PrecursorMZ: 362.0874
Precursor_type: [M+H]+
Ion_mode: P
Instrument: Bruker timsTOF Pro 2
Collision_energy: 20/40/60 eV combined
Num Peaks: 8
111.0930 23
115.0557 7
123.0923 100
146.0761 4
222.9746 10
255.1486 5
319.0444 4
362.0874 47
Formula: C17H20BrN3O
Rdbe: 9
Smiles: n1(C)nc(C)c(CNCC2=Cc3cc(Br)ccc3OC2)c1C
